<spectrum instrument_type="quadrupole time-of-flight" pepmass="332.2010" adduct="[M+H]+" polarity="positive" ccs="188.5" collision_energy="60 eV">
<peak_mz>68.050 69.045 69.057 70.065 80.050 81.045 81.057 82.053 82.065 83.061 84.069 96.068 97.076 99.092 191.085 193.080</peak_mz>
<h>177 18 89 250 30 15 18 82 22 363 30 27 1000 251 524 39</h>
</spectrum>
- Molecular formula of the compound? C15H29N3O3S
- Notes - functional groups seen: amide, tertiary amine, sulfonamide, piperazine
- SMILES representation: CCS(=O)(=O)N1CCN(CC(=O)NC2CCCCCC2)CC1
